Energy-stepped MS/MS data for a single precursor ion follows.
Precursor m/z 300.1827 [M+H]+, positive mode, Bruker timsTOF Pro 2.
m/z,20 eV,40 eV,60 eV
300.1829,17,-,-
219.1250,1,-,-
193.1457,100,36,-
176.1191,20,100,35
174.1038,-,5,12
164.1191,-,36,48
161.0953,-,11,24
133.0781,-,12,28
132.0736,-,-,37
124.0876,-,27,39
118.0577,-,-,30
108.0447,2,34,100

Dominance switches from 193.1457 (C10H17N4+) to 108.0447 (C6H6NO+) across the collision energy range.
FRAGMENTS	193.1457 C10H17N4+, 176.1191 C10H14N3+, 174.1038 C10H12N3+, 164.1191 C9H14N3+, 133.0781 C8H9N2+, 124.0876 C6H10N3+, 108.0447 C6H6NO+
FORMULA	C16H21N5O
SMILES	CN(C)c1ccc(C2CCCN2C(=O)c2c[nH]cc2C)nn1
